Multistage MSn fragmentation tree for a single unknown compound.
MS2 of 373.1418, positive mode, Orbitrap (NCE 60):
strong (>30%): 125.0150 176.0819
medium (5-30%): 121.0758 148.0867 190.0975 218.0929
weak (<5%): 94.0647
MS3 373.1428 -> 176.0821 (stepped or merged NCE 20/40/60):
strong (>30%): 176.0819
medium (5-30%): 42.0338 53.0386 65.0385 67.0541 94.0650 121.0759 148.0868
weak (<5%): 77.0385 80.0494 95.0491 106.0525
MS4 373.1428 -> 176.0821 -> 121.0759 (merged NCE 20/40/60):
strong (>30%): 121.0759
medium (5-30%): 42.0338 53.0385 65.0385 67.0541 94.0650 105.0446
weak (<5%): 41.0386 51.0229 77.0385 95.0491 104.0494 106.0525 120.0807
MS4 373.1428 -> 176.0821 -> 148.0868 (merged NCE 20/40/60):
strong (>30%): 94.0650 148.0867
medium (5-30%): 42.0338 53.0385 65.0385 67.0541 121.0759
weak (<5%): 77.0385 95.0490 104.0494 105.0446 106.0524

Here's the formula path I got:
C19H22ClN4O2+ -(C10H12ClNO)-> C9H10N3O+ -(C2HNO)-> C7H9N2+
C19H22ClN4O2+ -(C10H12ClNO)-> C9H10N3O+ -(CO)-> C8H10N3+
1. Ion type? [M+H]+
2. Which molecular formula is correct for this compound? C19H21ClN4O2
3. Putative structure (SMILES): Cc1nc2cc(=O)[nH]n2c(C)c1CCC(=O)N(C)Cc1ccc(Cl)cc1
